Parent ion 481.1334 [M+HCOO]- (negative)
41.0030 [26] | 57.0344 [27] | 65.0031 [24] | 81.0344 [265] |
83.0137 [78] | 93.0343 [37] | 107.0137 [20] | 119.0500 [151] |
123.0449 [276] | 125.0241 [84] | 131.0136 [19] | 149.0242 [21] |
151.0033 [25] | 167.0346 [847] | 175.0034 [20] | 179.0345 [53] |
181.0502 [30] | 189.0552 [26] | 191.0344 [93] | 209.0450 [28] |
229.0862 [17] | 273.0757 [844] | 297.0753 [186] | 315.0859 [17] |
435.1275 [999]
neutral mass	436.1369
formula	C21H24O10
fragments	435.1275 C21H23O10-, 273.0757 C15H13O5-, 167.0346 C8H7O4-, 123.0449 C7H7O2-, 81.0344 C5H5O-
neutral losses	CH2O2 (formic acid from the adduct) to 435.1275
class	Flavonoids / Flavonoid glycosides
np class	Shikimates and Phenylpropanoids; Flavonoids
groups	ketone, phenol, alcohol, glycoside, benzene ring
smiles	O=C(CCc1ccc(O)cc1)c1c(O)cc(OC2OC(CO)C(O)C(O)C2O)cc1O
name	Trilobatin
reported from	Lithocarpus polystachyus, Lithocarpus litseifolius, Lithocarpus pachyphyllus and others
instrument	Orbitrap ID-X, MSn scans merged into one pseudo-MS2
collision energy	stepped or merged NCE 15/20/40/60
